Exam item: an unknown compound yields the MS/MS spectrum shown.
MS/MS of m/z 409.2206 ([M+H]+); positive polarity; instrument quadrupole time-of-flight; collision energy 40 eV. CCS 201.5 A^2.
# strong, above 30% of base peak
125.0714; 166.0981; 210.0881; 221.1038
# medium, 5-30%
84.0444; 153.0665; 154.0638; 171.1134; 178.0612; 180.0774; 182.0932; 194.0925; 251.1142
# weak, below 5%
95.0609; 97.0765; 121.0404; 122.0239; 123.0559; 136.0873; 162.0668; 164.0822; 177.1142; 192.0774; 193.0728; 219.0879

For [M+H]+ the neutral molecule weighs 409.2206 - 1.0073 = 408.2133.
Of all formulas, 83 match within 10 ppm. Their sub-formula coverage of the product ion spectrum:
C18H28N6O5 +3.0 ppm, 100%
C16H25FN10O2 -3.1 ppm, 100%
C17H29N8O2P -4.4 ppm, 100%
C18H29ClN8O -4.8 ppm, 100%
C19H32F3N2O2P -5.0 ppm, 98%
Tied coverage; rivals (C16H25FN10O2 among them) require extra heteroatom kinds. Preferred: C18H28N6O5, +3.0 ppm, RDBE 8.
Breaking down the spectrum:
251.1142 C11H15N4O3+, loss of C7H14N2O2
221.1038 C10H13N4O2+, loss of C8H16N2O3
171.1134 C8H15N2O2+, loss of C10H14N4O3
153.0665 C7H9N2O2+, loss of C11H20N4O3
125.0714 C6H9N2O+, loss of C12H20N4O4
What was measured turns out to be Cn1c(=O)n(C)c(=O)c2c1nc(CN1CCN(C(=O)OCC)CC1)n2CCOC, i.e. C18H28N6O5.
